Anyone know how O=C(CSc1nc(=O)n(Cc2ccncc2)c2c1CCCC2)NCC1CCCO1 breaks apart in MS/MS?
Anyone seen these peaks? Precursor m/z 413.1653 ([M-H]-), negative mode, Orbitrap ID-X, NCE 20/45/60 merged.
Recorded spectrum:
<mz_values>413.166 174.059 82.995 179.027 201.014</mz_values>
<intensity_values>100.0 65.7 58.0 32.3 17.3</intensity_values>
